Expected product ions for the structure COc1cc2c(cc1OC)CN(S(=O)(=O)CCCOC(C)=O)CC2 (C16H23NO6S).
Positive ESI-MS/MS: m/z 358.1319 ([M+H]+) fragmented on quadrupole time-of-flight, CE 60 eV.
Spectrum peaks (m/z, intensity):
91.0545 226
101.0602 177
103.0545 235
105.0700 182
121.0650 754
146.0605 297
147.0669 248
148.0764 507
149.0599 739
160.0754 214
162.0918 280
164.0829 803
165.0911 646
176.0711 880
178.0853 259
192.1023 999
Collision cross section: 179.8
